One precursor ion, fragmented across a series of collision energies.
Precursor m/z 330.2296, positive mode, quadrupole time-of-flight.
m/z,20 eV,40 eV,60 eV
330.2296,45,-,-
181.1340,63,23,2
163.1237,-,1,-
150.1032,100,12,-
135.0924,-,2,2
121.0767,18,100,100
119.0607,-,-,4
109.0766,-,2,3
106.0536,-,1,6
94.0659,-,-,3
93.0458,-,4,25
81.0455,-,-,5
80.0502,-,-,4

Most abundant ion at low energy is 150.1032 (C8H12N3+); at high energy it is 121.0767 (C7H9N2+).
ADDUCT	[M+H]+
FRAGMENTS	181.1340 C10H17N2O+; 150.1032 C8H12N3+; 121.0767 C7H9N2+; 93.0458 C5H5N2+
FORMULA	C18H27N5O
SMILES	CCn1nccc1C1OCCCC1CNC(C)c1nccnc1C
